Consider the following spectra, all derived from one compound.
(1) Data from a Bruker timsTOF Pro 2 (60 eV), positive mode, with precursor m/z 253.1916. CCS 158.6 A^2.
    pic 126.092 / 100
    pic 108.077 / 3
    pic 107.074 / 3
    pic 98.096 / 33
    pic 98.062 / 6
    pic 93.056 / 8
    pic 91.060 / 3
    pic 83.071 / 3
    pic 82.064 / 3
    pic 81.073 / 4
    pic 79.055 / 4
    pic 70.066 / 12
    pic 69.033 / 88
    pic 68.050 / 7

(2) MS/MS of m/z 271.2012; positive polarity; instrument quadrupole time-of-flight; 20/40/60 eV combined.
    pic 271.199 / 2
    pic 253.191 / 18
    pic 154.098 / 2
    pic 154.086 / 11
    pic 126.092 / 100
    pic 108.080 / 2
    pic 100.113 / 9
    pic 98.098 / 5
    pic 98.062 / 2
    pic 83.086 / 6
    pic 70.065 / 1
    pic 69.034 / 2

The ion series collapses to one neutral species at 270.1949 from 253.1916 as [M+H-H2O]+, 270.1939 from 271.2012 as [M+H]+.
Anyone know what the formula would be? C14H26N2O3
Fragment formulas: from the [M+H]+ precursor, 253.191 C14H25N2O2+, 154.086 C8H12NO2+, 126.092 C7H12NO+, 100.113 C6H14N+, 83.086 C6H11+
Enter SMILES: CCC(C(=O)NC(CO)CC(C)C)N1CCCC1=O
